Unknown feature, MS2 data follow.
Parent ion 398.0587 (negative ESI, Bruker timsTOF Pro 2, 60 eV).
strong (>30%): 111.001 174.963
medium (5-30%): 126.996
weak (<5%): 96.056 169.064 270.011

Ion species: [M-H]-. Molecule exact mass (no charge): 399.0656. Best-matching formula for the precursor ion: C16H17ClN3O5S-. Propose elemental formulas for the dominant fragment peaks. 174.963 C6H4ClO2S-; 126.996 C6H4ClO-; 111.001 C6H4Cl-. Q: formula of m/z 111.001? C6H4Cl-. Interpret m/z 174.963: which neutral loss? C10H13N3O3. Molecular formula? C16H18ClN3O5S. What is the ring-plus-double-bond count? 9. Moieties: carboxylic acid, aniline nitrogen, sulfonamide, benzene ring, pyrazole, aryl chloride. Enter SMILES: c1(S(=O)(=O)Nc2cnn(C3CCOCC3)c2C)ccc(C(=O)O)cc1Cl.
